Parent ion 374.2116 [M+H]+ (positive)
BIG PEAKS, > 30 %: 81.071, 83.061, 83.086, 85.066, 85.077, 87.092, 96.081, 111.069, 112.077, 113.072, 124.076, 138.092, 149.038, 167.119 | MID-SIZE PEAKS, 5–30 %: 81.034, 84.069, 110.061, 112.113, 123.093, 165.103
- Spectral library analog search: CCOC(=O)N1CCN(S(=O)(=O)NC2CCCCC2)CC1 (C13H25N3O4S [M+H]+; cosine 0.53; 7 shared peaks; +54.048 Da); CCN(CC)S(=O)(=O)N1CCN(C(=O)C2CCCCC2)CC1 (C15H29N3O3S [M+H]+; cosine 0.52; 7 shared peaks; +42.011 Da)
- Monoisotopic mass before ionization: 373.2035
- Provide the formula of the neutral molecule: C17H31N3O4S
- Which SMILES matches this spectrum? COC(C(=O)N1CCN(S(=O)(=O)N(C)C2CCCCC2)CC1)C1CC1
- Instrument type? Bruker timsTOF Pro 2
- Energy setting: 60 eV
- CCS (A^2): 187.7
